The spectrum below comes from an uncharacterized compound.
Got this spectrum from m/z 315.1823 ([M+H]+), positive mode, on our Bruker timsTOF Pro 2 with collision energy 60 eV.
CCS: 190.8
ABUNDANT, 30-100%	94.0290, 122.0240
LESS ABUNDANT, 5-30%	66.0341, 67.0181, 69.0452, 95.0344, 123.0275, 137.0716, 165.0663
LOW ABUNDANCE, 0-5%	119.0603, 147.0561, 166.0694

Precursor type [M+H]+; M(neutral) = 315.1823 - 1.0073 = 314.1750 Da.
formula_candidates=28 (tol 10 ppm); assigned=C17H22N4O2; error=+2.4 ppm; rdbe=9
Main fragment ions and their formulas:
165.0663 C8H9N2O2+, loss of C9H14N2
147.0561 C8H7N2O+, loss of C9H16N2O
137.0716 C7H9N2O+, loss of C10H14N2O
122.0240 C6H4NO2+, loss of C11H19N3
119.0603 C7H7N2+, loss of C10H16N2O2
94.0290 C5H4NO+, loss of C12H19N3O
69.0452 C3H5N2+, loss of C14H18N2O2
66.0341 C4H4N+, loss of C13H19N3O2
Here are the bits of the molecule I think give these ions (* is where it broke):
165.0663 *CCNC(=O)c1ccnc(O*)c1
147.0561 *CCNC(=O)c1ccnc(*)c1
137.0716 *CNC(=O)c1ccnc(*)c1
122.0240 *Oc1cc(C(*)=O)ccn1
The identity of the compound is n1ccc(C(=O)NCCn2ccnc2)cc1OC1CCCCC1, formula C17H22N4O2.
